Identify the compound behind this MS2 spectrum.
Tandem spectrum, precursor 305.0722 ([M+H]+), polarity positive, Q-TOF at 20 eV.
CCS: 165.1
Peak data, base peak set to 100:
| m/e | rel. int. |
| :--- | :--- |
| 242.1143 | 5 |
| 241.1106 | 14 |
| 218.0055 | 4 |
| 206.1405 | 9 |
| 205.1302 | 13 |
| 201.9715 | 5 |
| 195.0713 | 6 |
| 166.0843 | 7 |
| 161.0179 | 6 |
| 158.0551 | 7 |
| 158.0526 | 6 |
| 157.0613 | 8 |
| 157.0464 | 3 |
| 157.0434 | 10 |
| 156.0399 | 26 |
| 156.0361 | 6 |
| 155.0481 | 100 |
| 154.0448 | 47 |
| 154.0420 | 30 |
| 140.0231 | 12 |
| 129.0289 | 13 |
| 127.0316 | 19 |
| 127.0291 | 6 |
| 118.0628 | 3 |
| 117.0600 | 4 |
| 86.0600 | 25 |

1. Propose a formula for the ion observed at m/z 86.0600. C4H8NO+
2. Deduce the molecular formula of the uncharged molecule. C12H17ClN2O3S
3. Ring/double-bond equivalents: 5
4. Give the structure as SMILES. N1(S(=O)(=O)Nc2ccc(CC)c(Cl)c2)CCOCC1
